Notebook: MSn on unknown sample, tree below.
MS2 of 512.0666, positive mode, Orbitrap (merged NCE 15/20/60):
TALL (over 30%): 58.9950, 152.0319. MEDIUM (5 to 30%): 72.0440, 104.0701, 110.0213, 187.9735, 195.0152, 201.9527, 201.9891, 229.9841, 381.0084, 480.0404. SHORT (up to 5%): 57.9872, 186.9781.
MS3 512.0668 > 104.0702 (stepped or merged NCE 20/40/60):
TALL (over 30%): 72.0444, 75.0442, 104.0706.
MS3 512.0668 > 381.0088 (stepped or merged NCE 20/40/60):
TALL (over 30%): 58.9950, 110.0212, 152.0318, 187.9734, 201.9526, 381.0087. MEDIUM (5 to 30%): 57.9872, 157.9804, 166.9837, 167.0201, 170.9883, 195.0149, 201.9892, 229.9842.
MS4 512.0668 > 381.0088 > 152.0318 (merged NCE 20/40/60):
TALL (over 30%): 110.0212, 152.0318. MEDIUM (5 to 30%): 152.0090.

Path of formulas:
C19H19ClF4N3O5S+ -(C15H9ClF4N2O3S)-> C4H10NO2+
Q: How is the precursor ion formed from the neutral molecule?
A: [M+H]+
Q: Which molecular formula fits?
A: C19H18ClF4N3O5S
Q: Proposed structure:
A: C(CNC(=O)C(C)Sc1cc(-n2c(=O)cc(C(F)(F)F)n(C)c2=O)c(F)cc1Cl)C(=O)OC
Q: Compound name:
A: Tiafenacil
